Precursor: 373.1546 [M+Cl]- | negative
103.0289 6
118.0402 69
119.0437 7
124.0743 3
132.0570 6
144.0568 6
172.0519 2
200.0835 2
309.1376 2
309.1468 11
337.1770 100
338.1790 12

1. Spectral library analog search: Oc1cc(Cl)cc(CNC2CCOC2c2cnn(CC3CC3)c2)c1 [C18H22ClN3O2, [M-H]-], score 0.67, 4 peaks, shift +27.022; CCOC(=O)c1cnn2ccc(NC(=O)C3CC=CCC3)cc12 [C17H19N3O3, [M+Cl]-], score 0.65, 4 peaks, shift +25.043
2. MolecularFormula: C18H22N6O
3. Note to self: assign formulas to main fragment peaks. 337.1770 C18H21N6O-; 309.1468 C16H17N6O-; 118.0402 C6H4N3-
4. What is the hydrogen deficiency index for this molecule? 11
5. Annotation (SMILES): CCN1C(=O)CCC(CNc2ccnc(C#N)c2)C1c1nccn1C
6. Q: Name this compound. 4-({[(2S,3R)-1-ethyl-2-(1-methyl-1H-imidazol-2-yl)-6-oxopiperidin-3-yl]methyl}amino)pyridine-2-carbonitrile
7. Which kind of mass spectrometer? Bruker timsTOF Pro 2
8. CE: 40 eV
9. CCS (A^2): 188.0
